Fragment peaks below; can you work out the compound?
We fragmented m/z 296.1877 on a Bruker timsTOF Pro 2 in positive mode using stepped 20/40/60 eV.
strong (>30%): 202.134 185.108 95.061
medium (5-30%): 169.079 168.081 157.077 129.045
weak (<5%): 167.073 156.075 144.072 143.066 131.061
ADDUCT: [M+H]+
FORMULA: C17H21N5
SMILES: Cc1n[nH]cc1CNC1CCCN(c2ccccc2C#N)C1
NAME: 2-(3-{[(3-methyl-1H-pyrazol-4-yl)methyl]amino}piperidin-1-yl)benzonitrile
